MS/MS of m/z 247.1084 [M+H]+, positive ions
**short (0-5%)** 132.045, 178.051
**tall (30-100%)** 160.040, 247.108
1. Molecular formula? C13H14N2O3
2. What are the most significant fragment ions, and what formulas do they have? 160.040 C9H6NO2+
3. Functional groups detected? amide, alcohol, benzene ring
4. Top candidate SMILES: Cc1nc2c(C(=O)N3CC(C)(O)C3)cccc2o1
5. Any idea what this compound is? 3-methyl-1-(2-methyl-1,3-benzoxazole-4-carbonyl)azetidin-3-ol
6. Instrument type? Bruker timsTOF Pro 2
7. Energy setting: 20 eV
8. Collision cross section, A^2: 151.8
